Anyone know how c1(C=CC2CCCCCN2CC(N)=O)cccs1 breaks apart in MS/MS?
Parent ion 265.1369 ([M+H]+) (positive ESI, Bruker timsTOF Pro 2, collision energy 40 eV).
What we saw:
77.039 75 C6H5+
79.054 193 C6H7+
81.070 53 C6H9+
91.054 88 C7H7+
94.065 57 C6H8N+
95.086 59 C7H11+
97.011 999
105.070 61 C8H9+
111.026 141 C6H7S+
115.055 98
122.097 91 C8H12N+
123.027 568 C7H7S+
129.070 58
135.027 66 C8H7S+
137.043 57 C8H9S+
147.027 118 C9H7S+
148.034 106 C9H8S+
149.041 73 C9H9S+
161.042 71 C10H9S+
Collision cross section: 158.9
